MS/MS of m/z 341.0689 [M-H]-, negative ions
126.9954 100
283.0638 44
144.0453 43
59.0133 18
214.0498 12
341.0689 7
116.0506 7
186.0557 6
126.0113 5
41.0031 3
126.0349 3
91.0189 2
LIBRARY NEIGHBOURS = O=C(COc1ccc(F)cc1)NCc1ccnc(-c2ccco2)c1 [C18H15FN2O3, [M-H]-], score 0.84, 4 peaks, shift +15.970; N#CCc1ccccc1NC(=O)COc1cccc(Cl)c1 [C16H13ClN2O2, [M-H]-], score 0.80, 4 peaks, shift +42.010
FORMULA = C18H15ClN2O3
GROUPS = amide; benzene ring; pyridine; furan; aryl chloride
SMILES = c1(-c2ccco2)cncc(CNC(=O)COc2ccc(Cl)cc2)c1
INSTRUMENT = Orbitrap ID-X, MSn scans merged into one pseudo-MS2
COLLISION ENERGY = NCE 20/30/40/60 merged
